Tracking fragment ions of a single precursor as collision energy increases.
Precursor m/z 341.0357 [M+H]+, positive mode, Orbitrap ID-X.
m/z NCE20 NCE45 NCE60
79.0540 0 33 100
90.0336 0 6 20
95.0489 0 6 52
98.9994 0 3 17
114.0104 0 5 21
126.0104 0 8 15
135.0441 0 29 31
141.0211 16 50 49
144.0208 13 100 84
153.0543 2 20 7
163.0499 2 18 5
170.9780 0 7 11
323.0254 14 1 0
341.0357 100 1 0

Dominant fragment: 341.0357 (C14H14ClN2O4S+) at low energy, 79.0540 (C6H7+) at high energy.
Question: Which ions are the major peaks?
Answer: 323.0254 C14H12ClN2O3S+; 141.0211 C6H6ClN2+; 135.0441 C8H7O2+; 126.0104 C6H5ClN+; 114.0104 C5H5ClN+; 95.0489 C6H7O+; 90.0336 C6H4N+; 79.0540 C6H7+
Question: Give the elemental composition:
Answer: C14H13ClN2O4S
Question: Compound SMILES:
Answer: Cc1cc(S(=O)(=O)NCc2cc(Cl)ccn2)ccc1C(=O)O
Question: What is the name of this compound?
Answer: 4-{[(4-chloropyridin-2-yl)methyl]sulfamoyl}-2-methylbenzoic acid
